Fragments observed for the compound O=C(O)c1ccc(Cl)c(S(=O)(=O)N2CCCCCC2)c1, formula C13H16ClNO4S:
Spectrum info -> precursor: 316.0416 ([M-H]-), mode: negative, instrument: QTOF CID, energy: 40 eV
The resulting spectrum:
Dominant, above 30% of base peak: 162.060 [C6H12NO2S-]
Intermediate, 5-30%: 63.963 [O2S-] / 64.970 [HO2S-]
Minor, below 5%: 91.018 [C6H3O-] / 173.954 [C6H3ClO2S-] / 174.963 [C6H4ClO2S-]
CCS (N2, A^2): 171.8
